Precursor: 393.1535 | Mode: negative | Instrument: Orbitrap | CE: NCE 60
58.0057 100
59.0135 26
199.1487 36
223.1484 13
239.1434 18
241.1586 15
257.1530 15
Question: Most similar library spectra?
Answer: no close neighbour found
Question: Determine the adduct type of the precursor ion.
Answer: [M+HCOO]-
Question: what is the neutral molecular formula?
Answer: C19H24O6
Question: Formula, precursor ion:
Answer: C20H25O8-
Question: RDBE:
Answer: 8
Question: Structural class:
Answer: Lipids and lipid-like molecules > Prenol lipids > Diterpenoids
Question: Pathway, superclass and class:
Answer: Terpenoids / Diterpenoids
Question: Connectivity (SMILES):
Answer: C=C1CC23CC1CCC2C12OC(=O)C(C)(C(O)CC1O)C2C3C(=O)O
Question: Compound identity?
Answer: Gibberellin A54
